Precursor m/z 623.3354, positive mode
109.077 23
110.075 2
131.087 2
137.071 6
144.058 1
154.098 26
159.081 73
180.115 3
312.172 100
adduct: [2M+H]+
neutral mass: 311.1634
formula: C18H21N3O2
fragments: 312.172 C18H22N3O2+; 159.081 C11H11O+; 154.098 C7H12N3O+; 137.071 C7H9N2O+; 109.077 C6H9N2+
smiles: Cc1n[nH]c(C)c1CC(=O)NC(C)c1oc2ccccc2c1C
instrument: Bruker timsTOF Pro 2
collision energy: 60 eV
ccs: 242.7
